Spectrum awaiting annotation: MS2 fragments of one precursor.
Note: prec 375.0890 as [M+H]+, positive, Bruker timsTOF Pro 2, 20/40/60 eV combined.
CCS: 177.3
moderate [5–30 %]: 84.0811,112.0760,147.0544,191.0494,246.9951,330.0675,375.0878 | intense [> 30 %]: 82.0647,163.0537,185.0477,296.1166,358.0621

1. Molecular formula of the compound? C14H19ClN4O4S
2. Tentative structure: CNC(=O)c1cc(NC(=O)C2CCN(S(N)(=O)=O)CC2)ccc1Cl
